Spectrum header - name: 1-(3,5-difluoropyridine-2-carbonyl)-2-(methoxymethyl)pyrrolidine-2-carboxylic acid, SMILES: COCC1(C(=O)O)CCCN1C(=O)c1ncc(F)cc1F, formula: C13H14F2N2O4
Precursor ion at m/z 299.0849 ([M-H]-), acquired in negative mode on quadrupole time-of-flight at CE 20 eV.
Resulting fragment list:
74.004   3 = C5N-
152.015   11
175.067   21
201.047   4 = C11H6FN2O-
203.062   46 = C11H8FN2O-
205.077   14 = C11H10FN2O-
223.068   81 = C11H9F2N2O-
235.087   7 = C12H12FN2O2-
279.079   100 = C13H12FN2O4-
299.085   9 = C13H13F2N2O4-
Collision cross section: 170.0
